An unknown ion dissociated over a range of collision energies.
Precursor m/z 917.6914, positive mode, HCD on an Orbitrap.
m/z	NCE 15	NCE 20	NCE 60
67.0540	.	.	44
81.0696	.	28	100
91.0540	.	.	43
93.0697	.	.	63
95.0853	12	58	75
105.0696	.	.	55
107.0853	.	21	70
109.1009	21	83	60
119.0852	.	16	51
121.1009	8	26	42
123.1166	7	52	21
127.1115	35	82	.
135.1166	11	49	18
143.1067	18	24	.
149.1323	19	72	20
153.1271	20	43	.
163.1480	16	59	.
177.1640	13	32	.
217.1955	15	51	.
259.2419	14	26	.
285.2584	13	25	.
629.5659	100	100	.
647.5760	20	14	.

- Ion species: [M+H]+
- Annotated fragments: 217.1955 C16H25+; 177.1640 C13H21+; 153.1271 C10H17O+; 149.1323 C11H17+; 135.1166 C10H15+; 127.1115 C8H15O+; 123.1166 C9H15+; 121.1009 C9H13+
- Formula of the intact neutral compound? C51H96O13
- Structure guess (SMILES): CC(C)=CCCC(C)(O)CCCC(C)(O)CCCC(C)(O)CCCC(C)(O)CCCC(C)(O)CCCC(C)(O)C(O)CCC(C)=CCCC(C)=CCOC1OC(CO)C(O)C(O)C1O
